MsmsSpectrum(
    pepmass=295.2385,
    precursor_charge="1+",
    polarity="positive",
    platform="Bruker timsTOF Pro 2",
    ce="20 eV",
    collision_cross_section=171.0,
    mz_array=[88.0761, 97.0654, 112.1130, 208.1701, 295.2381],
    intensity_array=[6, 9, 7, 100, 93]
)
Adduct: [M+H]+. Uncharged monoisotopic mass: 294.2307. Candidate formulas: C10H30N8S (-0.6 ppm), C17H30N2O2 (+1.7 ppm), C10H27FN8O (+6.9 ppm), C15H29F3N2 (+10.0 ppm); 6 CHNOPSFCl formulas within 10 ppm. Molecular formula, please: C17H30N2O2. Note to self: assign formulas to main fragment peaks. 208.1701 C13H22NO+; 112.1130 C7H14N+; 97.0654 C6H9O+; 88.0761 C4H10NO+. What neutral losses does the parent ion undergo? C4H9NO (morpholine) to 208.1701. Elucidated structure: CC1(C)CC1C(=O)NCC1(N2CCOCC2)CCCCC1.
